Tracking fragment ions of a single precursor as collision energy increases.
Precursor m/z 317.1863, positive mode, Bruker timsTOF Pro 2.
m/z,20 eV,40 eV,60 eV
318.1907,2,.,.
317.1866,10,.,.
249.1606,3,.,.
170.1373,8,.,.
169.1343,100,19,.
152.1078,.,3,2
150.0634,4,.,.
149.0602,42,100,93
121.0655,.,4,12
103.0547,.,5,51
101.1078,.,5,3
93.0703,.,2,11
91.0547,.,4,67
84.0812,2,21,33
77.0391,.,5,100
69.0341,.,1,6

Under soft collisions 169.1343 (C9H17N2O+) leads; under hard collisions 77.0391 (C6H5+) leads.
{"adduct": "[M+H]+", "formula": "C18H24N2O3", "smiles": "CCc1ccc(O)c(C(=O)N2CCC(NC(=O)C3CC3)CC2)c1", "name": "N-[1-(5-ethyl-2-hydroxybenzoyl)piperidin-4-yl]cyclopropanecarboxamide"}
